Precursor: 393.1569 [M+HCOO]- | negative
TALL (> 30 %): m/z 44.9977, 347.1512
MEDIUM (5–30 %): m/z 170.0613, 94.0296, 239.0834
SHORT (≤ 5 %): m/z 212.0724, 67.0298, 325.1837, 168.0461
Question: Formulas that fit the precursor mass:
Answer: C20H20N4O2 (+0.2 ppm), C13H25F4N2O2P (-0.8 ppm), C13H26F2O8 (-2.5 ppm), C10H26F2N6OS2 (+2.7 ppm), C16H29Cl2F3 (-3.3 ppm); 30 CHNOPSFCl formulas within 5 ppm
Question: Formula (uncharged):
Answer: C20H20N4O2
Question: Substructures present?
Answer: amide; benzene ring; pyridine; pyrazole
Question: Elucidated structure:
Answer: n1cccn1CC1CC(NC(=O)c2ccc(Oc3cccnc3)cc2)C1
Question: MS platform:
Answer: Orbitrap ID-X
Question: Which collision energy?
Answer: merged NCE 15/20/60
